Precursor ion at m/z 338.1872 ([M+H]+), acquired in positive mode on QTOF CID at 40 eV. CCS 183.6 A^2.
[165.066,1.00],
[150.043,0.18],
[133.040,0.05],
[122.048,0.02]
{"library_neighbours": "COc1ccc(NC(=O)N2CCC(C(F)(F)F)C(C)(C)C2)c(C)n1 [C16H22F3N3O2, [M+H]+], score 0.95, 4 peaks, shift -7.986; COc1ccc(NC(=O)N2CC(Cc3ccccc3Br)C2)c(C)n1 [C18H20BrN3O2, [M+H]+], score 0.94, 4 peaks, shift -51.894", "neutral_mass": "337.1790", "formula": "C20H23N3O2", "precursor_ion": "C20H24N3O2+", "fragments": "165.066 C8H9N2O2+, 150.043 C7H6N2O2+, 133.040 C7H5N2O+", "rdbe": "11", "name": "N-(6-methoxy-2-methylpyridin-3-yl)-1-phenyl-2-azaspiro[3.3]heptane-2-carboxamide", "smiles": "COc1ccc(NC(=O)N2CC3(CCC3)C2c2ccccc2)c(C)n1"}
